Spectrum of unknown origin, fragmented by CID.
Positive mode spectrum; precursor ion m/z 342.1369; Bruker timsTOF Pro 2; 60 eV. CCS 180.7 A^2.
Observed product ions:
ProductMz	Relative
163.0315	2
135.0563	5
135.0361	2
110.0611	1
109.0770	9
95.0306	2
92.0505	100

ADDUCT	[M+H]+
NEUTRAL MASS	341.1288
PRECURSOR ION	C17H17FN5O2+
FORMULA	C17H16FN5O2
RDBE	12
GROUPS	urea; benzene ring; pyridine; aryl fluoride
SMILES	CC(NC(=O)NCc1ccccn1)c1nc(-c2ccc(F)cc2)no1
